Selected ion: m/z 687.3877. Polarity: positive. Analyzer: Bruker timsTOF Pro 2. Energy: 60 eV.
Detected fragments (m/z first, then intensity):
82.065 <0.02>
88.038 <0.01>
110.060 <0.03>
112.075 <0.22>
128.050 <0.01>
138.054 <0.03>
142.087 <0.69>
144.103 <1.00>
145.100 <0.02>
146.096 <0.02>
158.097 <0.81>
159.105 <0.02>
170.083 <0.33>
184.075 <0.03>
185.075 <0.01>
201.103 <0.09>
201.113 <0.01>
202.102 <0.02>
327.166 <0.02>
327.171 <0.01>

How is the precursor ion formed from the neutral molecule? [2M+H]+. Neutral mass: 343.1896. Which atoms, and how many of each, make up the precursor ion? C38H51N6O6+. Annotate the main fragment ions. 158.097 C11H12N+, 144.103 C7H14NO2+, 142.087 C7H12NO2+. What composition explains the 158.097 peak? C11H12N+. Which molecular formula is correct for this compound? C19H25N3O3. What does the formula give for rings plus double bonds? 9. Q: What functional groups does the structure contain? ester, methoxy, urea, benzene ring, indole, piperidine. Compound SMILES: COC(=O)C1CCN(C(=O)NCCc2c[nH]c3c(C)cccc23)CC1.
